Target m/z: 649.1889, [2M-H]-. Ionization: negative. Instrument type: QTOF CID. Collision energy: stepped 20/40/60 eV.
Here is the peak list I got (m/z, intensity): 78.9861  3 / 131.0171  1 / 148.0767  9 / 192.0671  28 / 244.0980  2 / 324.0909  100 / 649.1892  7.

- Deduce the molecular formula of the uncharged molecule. C15H19NO5S
- Identify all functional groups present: carboxylic acid; amide; sulfone; benzene ring
- Any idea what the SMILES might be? CC1(NC(=O)CCc2ccc(C(=O)O)cc2)CCS(=O)(=O)C1
